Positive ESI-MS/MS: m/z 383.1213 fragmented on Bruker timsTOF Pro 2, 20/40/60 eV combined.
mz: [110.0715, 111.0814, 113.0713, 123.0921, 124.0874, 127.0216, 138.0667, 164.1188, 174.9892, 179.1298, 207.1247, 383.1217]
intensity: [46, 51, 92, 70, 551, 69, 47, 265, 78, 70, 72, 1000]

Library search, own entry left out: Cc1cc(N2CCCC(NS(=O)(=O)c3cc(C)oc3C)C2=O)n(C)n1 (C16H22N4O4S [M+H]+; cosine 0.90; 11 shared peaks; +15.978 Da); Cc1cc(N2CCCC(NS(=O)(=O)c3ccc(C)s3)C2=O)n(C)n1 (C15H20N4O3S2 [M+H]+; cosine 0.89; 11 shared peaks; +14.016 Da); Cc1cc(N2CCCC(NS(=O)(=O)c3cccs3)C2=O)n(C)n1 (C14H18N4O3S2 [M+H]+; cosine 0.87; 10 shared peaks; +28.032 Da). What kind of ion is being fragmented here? [M+H]+. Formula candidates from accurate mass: C16H22N4O3S2 (+1.8 ppm), C16H14F4N6O (-6.5 ppm), C21H19ClF4 (+7.5 ppm); 152 CHNOPSFCl formulas within 10 ppm. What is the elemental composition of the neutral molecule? C16H22N4O3S2. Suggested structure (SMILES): Cc1cc(N2CCCC(NS(=O)(=O)c3cc(C)c(C)s3)C2=O)n(C)n1.
